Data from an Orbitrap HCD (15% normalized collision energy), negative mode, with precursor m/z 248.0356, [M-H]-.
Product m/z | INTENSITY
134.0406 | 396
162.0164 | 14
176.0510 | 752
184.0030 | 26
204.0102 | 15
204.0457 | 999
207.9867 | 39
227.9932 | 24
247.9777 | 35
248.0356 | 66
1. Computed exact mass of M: 249.0437
2. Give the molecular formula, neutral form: C12H8FNO4
3. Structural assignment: O=C(O)c1coc(C(=O)Nc2cccc(F)c2)c1
